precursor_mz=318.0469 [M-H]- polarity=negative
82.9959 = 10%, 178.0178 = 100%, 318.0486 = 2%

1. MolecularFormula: C15H14ClN3OS
2. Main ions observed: 178.0178 C8H5ClN3-; 82.9959 C4H3S-
3. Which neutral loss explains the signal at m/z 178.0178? C7H8OS
4. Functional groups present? alcohol; benzene ring; thiophene; pyrimidine; aryl chloride
5. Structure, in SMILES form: OC(CCNc1ncnc2ccc(Cl)cc12)c1ccsc1
6. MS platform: Orbitrap ID-X
7. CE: NCE 45%
